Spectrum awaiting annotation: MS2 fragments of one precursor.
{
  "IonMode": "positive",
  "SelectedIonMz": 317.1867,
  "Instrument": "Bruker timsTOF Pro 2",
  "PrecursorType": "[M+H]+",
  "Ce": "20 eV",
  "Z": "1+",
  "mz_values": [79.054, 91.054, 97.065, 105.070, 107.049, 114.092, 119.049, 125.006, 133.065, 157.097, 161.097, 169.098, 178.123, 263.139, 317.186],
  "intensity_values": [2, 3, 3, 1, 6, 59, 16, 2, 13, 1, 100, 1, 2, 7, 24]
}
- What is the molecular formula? C18H24N2O3
- Canonical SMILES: O=C(NCc1ccccc1OC1CCC1)NC1CC2CCC1O2
